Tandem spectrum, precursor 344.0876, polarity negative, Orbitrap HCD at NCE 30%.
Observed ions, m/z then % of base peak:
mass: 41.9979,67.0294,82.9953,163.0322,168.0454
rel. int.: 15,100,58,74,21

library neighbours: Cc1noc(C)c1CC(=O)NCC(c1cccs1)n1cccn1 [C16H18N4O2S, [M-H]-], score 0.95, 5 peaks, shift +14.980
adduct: [M-H]-
formula: C17H16FN3O2S
fragments: 41.9979 CNO-
groups: amide; methoxy; benzene ring; thiophene; pyrazole; aryl fluoride
smiles: c1ccnn1C(CNC(=O)c1ccc(OC)c(F)c1)c1cccs1
